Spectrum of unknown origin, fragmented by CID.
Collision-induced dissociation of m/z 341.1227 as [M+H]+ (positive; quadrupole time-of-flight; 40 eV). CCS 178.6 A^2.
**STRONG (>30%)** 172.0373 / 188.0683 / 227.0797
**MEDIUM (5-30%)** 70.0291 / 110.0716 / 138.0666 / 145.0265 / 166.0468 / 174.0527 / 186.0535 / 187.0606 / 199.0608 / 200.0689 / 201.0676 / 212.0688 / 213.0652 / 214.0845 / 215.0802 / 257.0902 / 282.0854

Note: [M+H]+ assumed; M = 341.1227 - 1.0073 = 340.1154 Da.
Accurate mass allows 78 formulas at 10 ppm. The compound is C15H15F3N4O2 (+2.1 ppm, 9 rings plus double bonds).
What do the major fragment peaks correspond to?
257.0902 C12H12F3N2O+, loss of C3H4N2O
227.0797 C11H10F3N2+, loss of C4H6N2O2
215.0802 C10H10F3N2+, loss of C5H6N2O2
214.0845 C11H11F3N+, loss of C4H5N3O2
200.0689 C10H9F3N+, loss of C5H7N3O2
188.0683 C9H9F3N+, loss of C6H7N3O2
172.0373 C8H5F3N+, loss of C7H11N3O2
Formula C15H15F3N4O2 - structure Cc1nc(C(=O)N2CCN(c3cccc(C(F)(F)F)c3)CC2)no1.
